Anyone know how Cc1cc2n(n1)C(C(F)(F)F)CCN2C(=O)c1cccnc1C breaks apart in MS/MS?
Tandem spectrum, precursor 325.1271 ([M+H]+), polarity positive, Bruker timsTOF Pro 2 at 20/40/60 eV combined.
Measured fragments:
92.050 43 C6H6N+
110.072 15 C5H8N3+
120.045 36 C7H6NO+
206.090 24 C8H11F3N3+
325.129 100 C15H16F3N4O+
